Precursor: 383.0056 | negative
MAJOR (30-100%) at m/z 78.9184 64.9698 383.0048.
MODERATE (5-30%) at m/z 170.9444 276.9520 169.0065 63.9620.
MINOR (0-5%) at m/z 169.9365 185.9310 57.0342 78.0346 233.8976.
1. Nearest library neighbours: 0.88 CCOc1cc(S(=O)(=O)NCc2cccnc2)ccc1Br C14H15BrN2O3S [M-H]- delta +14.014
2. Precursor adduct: [M-H]-
3. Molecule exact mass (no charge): 384.0143
4. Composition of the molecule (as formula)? C15H17BrN2O3S
5. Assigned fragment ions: 170.9444 C6H4BrO-; 169.9365 C6H3BrO-; 169.0065 C6H5N2O2S-; 78.9184 Br-; 64.9698 HO2S-; 63.9620 O2S-
6. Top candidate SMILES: CCCOc1cc(S(=O)(=O)NCc2ccncc2)ccc1Br
7. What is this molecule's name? 4-bromo-3-propoxy-N-(4-pyridinylmethyl)benzenesulfonamide
8. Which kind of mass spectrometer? Orbitrap ID-X, MSn scans merged into one pseudo-MS2
9. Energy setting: stepped or merged NCE 20/30/40/60
